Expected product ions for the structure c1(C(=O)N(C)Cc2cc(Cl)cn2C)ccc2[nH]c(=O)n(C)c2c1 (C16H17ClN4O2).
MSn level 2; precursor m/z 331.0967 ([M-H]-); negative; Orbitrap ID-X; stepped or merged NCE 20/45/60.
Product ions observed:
41.9981[2%] (CNO-),135.0194[3%],
146.0480[36%],149.0350[12%],
160.0636[7%],162.0428[5%],
163.0143[3%],174.0428[4%],
187.0382[5%],202.0615[67%] (C10H8N3O2-),
331.0960[100%] (C16H16ClN4O2-)
